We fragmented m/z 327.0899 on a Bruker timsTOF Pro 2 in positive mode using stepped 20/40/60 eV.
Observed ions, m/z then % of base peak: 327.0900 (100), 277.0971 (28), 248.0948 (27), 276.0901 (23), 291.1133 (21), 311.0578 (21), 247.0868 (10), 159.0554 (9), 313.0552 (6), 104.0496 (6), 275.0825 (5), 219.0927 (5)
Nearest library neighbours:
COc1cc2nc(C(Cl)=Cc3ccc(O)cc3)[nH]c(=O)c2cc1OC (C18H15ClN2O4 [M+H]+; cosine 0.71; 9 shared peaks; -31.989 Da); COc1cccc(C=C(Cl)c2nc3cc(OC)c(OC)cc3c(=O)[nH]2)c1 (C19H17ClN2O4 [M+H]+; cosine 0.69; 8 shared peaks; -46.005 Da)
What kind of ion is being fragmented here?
[M+H]+
Candidate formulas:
C18H15ClN2O2 (+1.3 ppm), C8H13ClF2N8O2 (+2.5 ppm), C7H17ClF2N4O6 (+6.6 ppm); 81 CHNOPSFCl formulas within 10 ppm
Which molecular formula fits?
C18H15ClN2O2
What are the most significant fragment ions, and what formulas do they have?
311.0578 C17H12ClN2O2+, 291.1133 C18H15N2O2+, 277.0971 C17H13N2O2+, 276.0901 C17H12N2O2+, 248.0948 C16H12N2O+
Proposed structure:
COc1ccc(C=C(Cl)c2nc3c(C)cccc3c(=O)[nH]2)cc1
Compound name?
2-[1-chloro-2-(4-methoxyphenyl)ethenyl]-8-methyl-3,4-dihydroquinazolin-4-one
